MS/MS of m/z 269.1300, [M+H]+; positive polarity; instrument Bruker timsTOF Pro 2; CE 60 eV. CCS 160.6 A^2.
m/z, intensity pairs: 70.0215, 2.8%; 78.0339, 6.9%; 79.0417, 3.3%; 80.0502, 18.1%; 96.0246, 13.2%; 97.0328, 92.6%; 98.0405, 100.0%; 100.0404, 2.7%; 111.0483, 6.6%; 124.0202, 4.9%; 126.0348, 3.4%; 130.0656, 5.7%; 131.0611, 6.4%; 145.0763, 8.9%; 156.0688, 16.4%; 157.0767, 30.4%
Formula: C13H17FN2O3
Smiles: COCC1CC(OC)CN1C(=O)c1ccncc1F
